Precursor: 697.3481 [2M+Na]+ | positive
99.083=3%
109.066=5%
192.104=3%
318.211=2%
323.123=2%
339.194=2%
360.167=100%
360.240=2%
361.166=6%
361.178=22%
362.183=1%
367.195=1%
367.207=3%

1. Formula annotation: C20H23N3O2
2. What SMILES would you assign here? O=C(c1nc2ccccc2nc1C1CC1)N1CCC(C2CCOC2)C1
3. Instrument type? Bruker timsTOF Pro 2
4. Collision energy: 60 eV
5. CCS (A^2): 270.6
